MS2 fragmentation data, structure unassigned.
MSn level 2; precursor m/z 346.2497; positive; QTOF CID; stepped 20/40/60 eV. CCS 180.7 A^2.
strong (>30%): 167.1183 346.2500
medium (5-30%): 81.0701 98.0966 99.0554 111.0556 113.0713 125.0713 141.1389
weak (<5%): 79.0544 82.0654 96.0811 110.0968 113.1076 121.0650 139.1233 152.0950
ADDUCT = [M+H]+
NEUTRAL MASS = 345.2416
FRAGMENTS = 167.1183 C9H15N2O+, 141.1389 C8H17N2+, 125.0713 C6H9N2O+, 113.0713 C5H9N2O+, 111.0556 C5H7N2O+, 99.0554 C4H7N2O+, 98.0966 C6H12N+, 81.0701 C6H9+
FORMULA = C20H31N3O2
GROUPS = tertiary amine, urea, benzene ring, pyrrolidine
SMILES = CC(C)Oc1ccc(CCNC(=O)N2CCC3CCC(C2)N3C)cc1
